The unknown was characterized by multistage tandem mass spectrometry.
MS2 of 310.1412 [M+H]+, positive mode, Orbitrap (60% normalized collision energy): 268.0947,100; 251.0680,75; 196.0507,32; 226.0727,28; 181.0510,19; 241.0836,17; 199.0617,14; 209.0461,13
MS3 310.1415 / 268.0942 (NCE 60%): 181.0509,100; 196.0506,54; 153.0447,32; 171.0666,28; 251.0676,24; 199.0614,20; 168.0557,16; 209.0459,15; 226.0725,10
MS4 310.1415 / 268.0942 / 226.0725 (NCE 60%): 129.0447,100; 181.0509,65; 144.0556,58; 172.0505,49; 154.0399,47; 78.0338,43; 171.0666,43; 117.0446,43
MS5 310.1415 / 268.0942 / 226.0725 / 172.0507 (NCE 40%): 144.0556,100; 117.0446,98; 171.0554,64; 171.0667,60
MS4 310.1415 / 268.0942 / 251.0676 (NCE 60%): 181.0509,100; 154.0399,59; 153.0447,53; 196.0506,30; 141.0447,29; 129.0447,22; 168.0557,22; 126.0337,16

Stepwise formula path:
C15H16N7O+, minus C3H6 gives C12H10N7O+, minus CH2N2 gives C11H8N5O+, minus C2H2N2 gives C9H6N3O+
C15H16N7O+, minus C3H6 gives C12H10N7O+, minus H3N gives C12H7N6O+
Elemental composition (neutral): C15H15N7O. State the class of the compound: Organoheterocyclic compounds / Benzoxazoles. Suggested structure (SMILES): CC(C)n1nc(-c2ccc3oc(N)nc3c2)c2c(N)ncnc21. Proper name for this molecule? Sapanisertib.
